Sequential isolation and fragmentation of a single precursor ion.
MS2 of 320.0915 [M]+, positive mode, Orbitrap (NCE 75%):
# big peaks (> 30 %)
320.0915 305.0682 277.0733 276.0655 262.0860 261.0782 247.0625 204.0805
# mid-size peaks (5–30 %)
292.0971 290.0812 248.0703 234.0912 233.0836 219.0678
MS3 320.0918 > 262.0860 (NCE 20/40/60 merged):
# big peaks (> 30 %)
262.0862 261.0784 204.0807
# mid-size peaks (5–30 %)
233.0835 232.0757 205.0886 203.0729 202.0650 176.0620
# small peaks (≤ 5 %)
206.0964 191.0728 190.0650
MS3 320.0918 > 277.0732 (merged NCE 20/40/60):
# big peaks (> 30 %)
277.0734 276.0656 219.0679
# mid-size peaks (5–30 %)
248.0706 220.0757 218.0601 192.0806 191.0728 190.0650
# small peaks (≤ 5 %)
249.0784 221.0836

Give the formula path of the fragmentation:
C19H14NO4+ -(C2H2O2)-> C17H12NO2+
C19H14NO4+ -(C2H3O)-> C17H11NO3+
Elemental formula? C19H14NO4+
Biosynthetic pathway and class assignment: Alkaloids; Tyrosine alkaloids; Protoberberine alkaloids
SMILES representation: c12cc3c(cc1CC[n+]1cc4cc5c(cc4cc1-2)OCO5)OCO3
Compound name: Pseudocoptisine
